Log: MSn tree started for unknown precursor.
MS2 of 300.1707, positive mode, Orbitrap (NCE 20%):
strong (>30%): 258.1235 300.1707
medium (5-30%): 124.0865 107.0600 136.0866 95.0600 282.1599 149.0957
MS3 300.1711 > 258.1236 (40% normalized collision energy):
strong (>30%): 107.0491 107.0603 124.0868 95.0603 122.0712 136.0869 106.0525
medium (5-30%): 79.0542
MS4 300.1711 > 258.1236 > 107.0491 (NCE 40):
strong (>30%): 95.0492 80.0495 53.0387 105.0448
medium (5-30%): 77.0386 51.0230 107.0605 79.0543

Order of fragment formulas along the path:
C17H22N3O2+ -(C3H6)-> C14H16N3O2+ -(C7H9N3O)-> C7H7O+
{"adduct": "[M+H]+", "formula": "C17H21N3O2", "smiles": "O(CC(=O)N1CCc2[nH]ncc2C1)c1ccccc1C(C)C"}
